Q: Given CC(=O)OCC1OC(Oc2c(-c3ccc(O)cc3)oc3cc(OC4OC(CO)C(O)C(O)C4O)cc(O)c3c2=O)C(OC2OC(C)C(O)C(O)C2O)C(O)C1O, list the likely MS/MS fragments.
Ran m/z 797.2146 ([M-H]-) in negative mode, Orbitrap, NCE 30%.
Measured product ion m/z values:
Big peaks | 284.0312
Mid-size peaks | 635.1607 446.0840 363.1803 329.0649 326.0419 285.0393 283.0235 178.9981 85.0291
